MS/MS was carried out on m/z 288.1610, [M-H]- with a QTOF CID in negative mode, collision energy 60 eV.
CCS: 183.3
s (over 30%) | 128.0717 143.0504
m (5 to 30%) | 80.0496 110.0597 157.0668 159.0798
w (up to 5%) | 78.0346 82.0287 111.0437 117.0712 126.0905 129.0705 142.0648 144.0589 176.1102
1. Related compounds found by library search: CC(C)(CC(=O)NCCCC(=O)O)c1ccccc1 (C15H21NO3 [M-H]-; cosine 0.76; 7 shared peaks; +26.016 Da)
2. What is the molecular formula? C17H23NO3
3. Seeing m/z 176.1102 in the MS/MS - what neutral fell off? C6H8O2
4. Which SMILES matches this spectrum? Cc1ccccc1C(C)CC(=O)NC1CCC(C(=O)O)C1
